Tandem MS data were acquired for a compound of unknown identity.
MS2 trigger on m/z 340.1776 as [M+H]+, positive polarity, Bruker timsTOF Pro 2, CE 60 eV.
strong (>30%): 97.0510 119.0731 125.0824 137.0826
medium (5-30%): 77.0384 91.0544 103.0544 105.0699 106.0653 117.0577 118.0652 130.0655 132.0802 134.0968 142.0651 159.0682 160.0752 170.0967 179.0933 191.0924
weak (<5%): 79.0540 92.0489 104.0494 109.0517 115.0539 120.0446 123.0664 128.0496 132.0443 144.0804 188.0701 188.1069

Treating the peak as [M+H]+ leaves a neutral of 340.1776 - 1.0073 = 339.1703 Da.
Q: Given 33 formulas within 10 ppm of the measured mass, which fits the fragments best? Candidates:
C15H22FN5O3 -1.0 ppm, 100%
C18H21N5O2 +2.4 ppm, 100%
C13H22ClN9 +4.9 ppm, 100%
Equally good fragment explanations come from C18H21N5O2 and C13H22ClN9. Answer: C18H21N5O2, with +2.4 ppm error and RDBE 11.
Going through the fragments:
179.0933 C8H11N4O+, loss of C10H11NO
137.0826 C6H9N4+, loss of C12H13NO2
134.0968 C9H12N+, loss of C9H10N4O2
130.0655 C9H8N+, loss of C9H14N4O2
125.0824 C5H9N4+, loss of C13H13NO2
119.0731 C8H9N+, loss of C10H13N4O2
118.0652 C8H8N+, loss of C10H14N4O2
106.0653 C7H8N+, loss of C11H14N4O2
97.0510 C3H5N4+, loss of C15H17NO2
Substructures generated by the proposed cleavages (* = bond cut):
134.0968 *CN(*)c1ccccc1CC
130.0655 *CN(*)c1ccccc1CC
125.0824 *N1CCCn2ncnc21
119.0731 *N(*)c1ccccc1CC
Identified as c1ccc(CC)c(N2CC(C(=O)N3CCCn4ncnc43)CC2=O)c1 (molecular formula C18H21N5O2).
